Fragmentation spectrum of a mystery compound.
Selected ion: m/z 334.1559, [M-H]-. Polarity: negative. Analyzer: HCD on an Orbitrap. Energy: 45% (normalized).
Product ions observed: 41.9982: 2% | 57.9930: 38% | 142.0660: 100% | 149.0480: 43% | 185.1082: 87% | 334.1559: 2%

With [M-H]- as the ion type, we get M = 334.1559 + 1.0073 = 335.1632.
Searched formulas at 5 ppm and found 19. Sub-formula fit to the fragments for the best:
C20H21N3O2 -0.6 ppm, 100%
C13H21N9S -2.6 ppm, 85%
C13H18FN9O +4.0 ppm, 70%
C17H22FN3O3 -4.0 ppm, 100%
C8H24F2N7O3P -4.3 ppm, 100%
Candidate C20H21N3O2 preferred (-0.6 ppm, RDBE 12); candidates such as C17H22FN3O3 achieve the same coverage only with more heteroatom kinds.
Going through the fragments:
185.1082 C12H13N2-, loss of C8H7NO2
149.0480 C8H7NO2-, loss of C12H13N2
142.0660 C10H8N-, loss of C10H12N2O2
57.9930 CNO2-, loss of C19H20N2
Compound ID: Tubastatin A; molecular formula C20H21N3O2; SMILES CN1CCc2c(c3ccccc3n2Cc2ccc(C(=O)NO)cc2)C1
Class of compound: Organoheterocyclic compounds > Indoles and derivatives > N-alkylindoles
